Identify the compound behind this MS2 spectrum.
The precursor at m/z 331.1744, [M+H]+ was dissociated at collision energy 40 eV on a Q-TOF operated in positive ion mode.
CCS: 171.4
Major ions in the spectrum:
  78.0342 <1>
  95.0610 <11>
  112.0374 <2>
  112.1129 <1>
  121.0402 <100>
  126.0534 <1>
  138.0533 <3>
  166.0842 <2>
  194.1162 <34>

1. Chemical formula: C15H21F3N4O
2. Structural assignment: O=C(NCCC1CCN(CC(F)(F)F)CC1)Nc1cccnc1
